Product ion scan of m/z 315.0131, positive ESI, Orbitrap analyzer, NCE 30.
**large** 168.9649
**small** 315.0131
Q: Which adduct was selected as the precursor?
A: [M+H]+
Q: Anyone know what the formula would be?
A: C15H11BrN2O
Q: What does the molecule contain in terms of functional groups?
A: benzene ring, pyrimidine, aryl bromide
Q: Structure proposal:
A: O=c1c2ccccc2ncn1Cc1ccc(Br)cc1
Q: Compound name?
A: 3-(4-bromobenzyl)-4(3H)-quinazolinone
